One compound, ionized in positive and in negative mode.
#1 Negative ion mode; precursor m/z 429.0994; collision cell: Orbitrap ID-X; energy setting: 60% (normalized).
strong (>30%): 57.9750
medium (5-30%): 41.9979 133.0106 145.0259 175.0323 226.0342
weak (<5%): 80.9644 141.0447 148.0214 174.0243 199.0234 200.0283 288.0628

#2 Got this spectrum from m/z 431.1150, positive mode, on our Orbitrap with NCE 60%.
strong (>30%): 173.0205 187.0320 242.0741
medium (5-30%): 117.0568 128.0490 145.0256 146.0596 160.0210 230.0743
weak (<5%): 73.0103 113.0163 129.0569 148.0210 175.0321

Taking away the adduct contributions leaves 430.1067 from 429.0994 as [M-H]-, 430.1077 from 431.1150 as [M+H]+.
Which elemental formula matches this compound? C21H17F3N4OS. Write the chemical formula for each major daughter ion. from the [M-H]- precursor, 41.9979 CNO-. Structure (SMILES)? CCc1nn2c(CNC(=O)c3ccc(C(F)(F)F)cc3)c(-c3ccccc3)nc2s1. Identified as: N-({2-ETHYL-6-PHENYLIMIDAZO[2,1-B][1,3,4]THIADIAZOL-5-YL}METHYL)-4-(TRIFLUOROMETHYL)BENZAMIDE.
